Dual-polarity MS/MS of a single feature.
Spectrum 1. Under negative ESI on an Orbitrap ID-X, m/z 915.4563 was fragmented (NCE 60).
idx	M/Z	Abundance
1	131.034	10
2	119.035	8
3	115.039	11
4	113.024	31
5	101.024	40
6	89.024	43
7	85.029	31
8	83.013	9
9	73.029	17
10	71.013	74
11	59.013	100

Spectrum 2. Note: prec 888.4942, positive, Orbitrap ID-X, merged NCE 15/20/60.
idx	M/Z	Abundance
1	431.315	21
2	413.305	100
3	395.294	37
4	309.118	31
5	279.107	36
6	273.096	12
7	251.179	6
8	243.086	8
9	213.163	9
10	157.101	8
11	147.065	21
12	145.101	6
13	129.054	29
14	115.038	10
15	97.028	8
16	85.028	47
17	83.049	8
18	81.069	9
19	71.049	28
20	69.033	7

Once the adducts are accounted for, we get 870.4581 from 915.4563 as [M+HCOO]-; 870.4604 from 888.4942 as [M+NH4]+.
Q: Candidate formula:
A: C44H70O17
Q: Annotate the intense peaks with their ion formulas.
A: from the [M+HCOO]- precursor, 101.024 C4H5O3-, 89.024 C3H5O3-, 85.029 C4H5O2-, 71.013 C3H3O2-, 59.013 C2H3O2-
Q: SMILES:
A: CC1CCC2(OC1)OC1CC3C4CC=C5CC(OC6OC(CO)C(OC7OC(CO)C(O)C7O)C(O)C6OC6OC(C)C(O)C(O)C6O)CCC5(C)C4CCC3(C)C1(O)C2C
Q: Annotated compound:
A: PolyphyllinH
Q: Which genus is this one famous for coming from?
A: Paris
